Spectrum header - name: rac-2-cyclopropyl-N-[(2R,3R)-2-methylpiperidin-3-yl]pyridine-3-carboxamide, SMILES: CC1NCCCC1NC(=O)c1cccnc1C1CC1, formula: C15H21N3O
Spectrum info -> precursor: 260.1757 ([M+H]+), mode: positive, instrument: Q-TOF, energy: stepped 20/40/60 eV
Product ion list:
70.065	11	C4H8N+
82.065	3	C5H8N+
83.073	3	C5H9N+
90.047	2	C7H6+
91.055	17
98.097	100	C6H12N+
117.058	28	C8H7N+
118.065	22	C8H8N+
146.061	33	C9H8NO+
163.087	22	C9H11N2O+
243.149	7	C15H19N2O+
260.176	43	C15H22N3O+
